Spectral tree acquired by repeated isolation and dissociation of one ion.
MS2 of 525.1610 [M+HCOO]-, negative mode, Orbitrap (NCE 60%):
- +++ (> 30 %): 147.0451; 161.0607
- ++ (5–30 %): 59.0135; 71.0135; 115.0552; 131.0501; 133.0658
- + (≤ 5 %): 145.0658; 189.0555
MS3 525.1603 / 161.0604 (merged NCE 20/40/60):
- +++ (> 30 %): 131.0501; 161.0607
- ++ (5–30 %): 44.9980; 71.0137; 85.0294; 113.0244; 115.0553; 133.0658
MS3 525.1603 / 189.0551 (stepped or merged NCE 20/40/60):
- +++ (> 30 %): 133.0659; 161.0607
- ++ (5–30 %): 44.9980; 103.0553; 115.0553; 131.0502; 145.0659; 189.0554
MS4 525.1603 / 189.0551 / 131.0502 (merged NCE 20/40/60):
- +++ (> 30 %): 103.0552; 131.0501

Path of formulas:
C24H29O13-, minus C14H20O11 gives C10H9O2-
C24H29O13-, minus C13H20O10 gives C11H9O3-, minus C2H2O2 gives C9H7O-
formula	C23H28O11
smiles	COC(=O)C1=CC(O)C(O)C(OC2OC(COC(=O)C=Cc3ccccc3)C(O)C(O)C2O)C1
